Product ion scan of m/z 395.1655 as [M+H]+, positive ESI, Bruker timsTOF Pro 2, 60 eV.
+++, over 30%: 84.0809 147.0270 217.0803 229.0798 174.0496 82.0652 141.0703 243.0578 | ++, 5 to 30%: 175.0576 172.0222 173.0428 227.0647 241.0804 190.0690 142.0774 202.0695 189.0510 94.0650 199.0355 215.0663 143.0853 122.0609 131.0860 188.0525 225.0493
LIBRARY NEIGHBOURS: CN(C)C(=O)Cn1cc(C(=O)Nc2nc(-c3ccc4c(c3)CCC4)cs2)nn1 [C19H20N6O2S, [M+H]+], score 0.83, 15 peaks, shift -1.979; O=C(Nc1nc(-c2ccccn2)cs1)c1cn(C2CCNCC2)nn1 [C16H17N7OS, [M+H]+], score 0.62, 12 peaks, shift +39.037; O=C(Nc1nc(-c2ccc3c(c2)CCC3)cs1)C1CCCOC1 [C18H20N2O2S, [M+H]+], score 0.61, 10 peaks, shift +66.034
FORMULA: C20H22N6OS
FRAGMENTS: 243.0578 C13H11N2OS+; 217.0803 C12H13N2S+; 172.0222 C10H6NS+; 84.0809 C5H10N+; 82.0652 C5H8N+
GROUPS: amide, secondary amine, benzene ring, piperidine, thiazole
SMILES: O=C(Nc1nc(-c2ccc3c(c2)CCC3)cs1)c1cn(C2CCNCC2)nn1
NAME: N-[4-(2,3-dihydro-1H-inden-5-yl)-1,3-thiazol-2-yl]-1-(piperidin-4-yl)-1H-1,2,3-triazole-4-carboxamide
